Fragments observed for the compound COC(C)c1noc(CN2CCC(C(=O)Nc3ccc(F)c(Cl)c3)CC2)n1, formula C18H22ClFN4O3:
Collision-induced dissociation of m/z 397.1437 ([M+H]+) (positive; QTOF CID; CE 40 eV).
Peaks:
strong (>30%): 269.086
medium (5-30%): 96.081 226.044 240.060
weak (<5%): 112.076 124.076
Ion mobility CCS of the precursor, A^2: 198.5
